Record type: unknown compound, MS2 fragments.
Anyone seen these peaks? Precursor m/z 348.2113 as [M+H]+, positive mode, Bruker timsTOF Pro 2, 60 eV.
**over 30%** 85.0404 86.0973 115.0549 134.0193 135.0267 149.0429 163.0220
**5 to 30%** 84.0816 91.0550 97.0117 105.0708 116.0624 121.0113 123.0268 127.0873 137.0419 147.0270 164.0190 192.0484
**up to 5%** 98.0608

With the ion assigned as [M+H]+, the free molecule has mass 348.2113 - 1.0073 = 347.2040.
27 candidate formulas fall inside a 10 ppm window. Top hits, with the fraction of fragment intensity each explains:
C19H29N3OS +2.6 ppm, 97%
C11H25N9O4 +3.1 ppm, 81%
C12H26FN9S +7.0 ppm, 67%
Record: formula C19H29N3OS; mass accuracy +2.6 ppm; RDBE 7; chosen by fragment support.
Product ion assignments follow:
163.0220 C9H7OS+, loss of C10H23N3
149.0429 C9H9S+, loss of C10H21N3O
135.0267 C8H7S+, loss of C11H23N3O
134.0193 C8H6S+, loss of C11H24N3O
105.0708 C8H9+, loss of C11H21N3OS
91.0550 C7H7+, loss of C12H23N3OS
86.0973 C5H12N+, loss of C14H18N2OS
85.0404 C3H5N2O+, loss of C16H25NS
84.0816 C5H10N+, loss of C14H20N2OS; tetrahydropyridinium (piperidine type)
Assign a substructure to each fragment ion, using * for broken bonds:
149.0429 *CC=C(CC*)c1cccs1
86.0973 *N1CCCCC1
84.0816 *N1CCCCC1
Hence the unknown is CC(C)(CNC(=O)N1CC=C(c2cccs2)CC1)N1CCCCC1, corresponding to C19H29N3OS.
